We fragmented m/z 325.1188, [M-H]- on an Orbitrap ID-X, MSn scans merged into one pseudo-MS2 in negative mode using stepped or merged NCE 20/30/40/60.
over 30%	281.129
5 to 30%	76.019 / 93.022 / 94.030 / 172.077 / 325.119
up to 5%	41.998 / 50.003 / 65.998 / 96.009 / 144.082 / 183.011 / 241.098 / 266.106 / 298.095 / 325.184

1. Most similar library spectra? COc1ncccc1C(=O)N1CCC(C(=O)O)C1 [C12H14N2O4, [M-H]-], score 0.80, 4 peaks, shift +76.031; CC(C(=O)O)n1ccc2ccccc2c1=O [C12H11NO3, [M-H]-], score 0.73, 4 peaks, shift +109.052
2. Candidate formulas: C14H22F3O3P (+0.6 ppm), C18H18N2O4 (-1.8 ppm), C13H27ClN2OS2 (+2.3 ppm), C19H19FN2S (+2.4 ppm), C12H24Cl2N4O2 (-4.8 ppm); 28 CHNOPSFCl formulas within 5 ppm
3. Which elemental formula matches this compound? C18H18N2O4
4. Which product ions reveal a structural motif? 41.998 = cyanate
5. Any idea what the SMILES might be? C(=O)(NCC1(c2ccccc2)CC1)c1cc(OC)cc(C(=O)O)n1
